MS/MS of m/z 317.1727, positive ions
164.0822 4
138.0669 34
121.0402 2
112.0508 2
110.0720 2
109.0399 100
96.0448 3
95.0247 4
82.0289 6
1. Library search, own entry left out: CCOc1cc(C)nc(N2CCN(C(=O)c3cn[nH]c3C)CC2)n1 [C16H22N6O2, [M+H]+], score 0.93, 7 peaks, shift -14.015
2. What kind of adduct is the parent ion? [M+H]+
3. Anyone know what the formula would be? C15H20N6O2
4. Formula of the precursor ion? C15H21N6O2+
5. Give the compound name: 4-ethoxy-2-[4-(5-methyl-1H-pyrazole-4-carbonyl)piperazin-1-yl]pyrimidine
6. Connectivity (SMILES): CCOc1ccnc(N2CCN(C(=O)c3cn[nH]c3C)CC2)n1
7. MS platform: Bruker timsTOF Pro 2
8. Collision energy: 60 eV
